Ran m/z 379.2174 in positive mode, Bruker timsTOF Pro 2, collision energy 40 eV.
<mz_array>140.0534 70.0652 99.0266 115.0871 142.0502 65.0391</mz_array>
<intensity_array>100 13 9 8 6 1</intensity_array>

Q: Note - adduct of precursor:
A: [M+H]+
Q: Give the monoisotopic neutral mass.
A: 378.2089
Q: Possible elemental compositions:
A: C13H29F3N4O5 (+3.0 ppm), C19H30N4O2S (+3.1 ppm), C13H30ClF3N6O (-5.4 ppm), C10H29F2N8O3P (+8.7 ppm); 48 CHNOPSFCl formulas within 10 ppm
Q: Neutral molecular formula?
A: C19H30N4O2S
Q: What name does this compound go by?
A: N1-cyclohexyl-N2-[1-(2,4-dimethyl-1,3-thiazol-5-yl)ethyl]pyrrolidine-1,2-dicarboxamide
Q: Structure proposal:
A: Cc1nc(C)c(C(C)NC(=O)C2CCCN2C(=O)NC2CCCCC2)s1
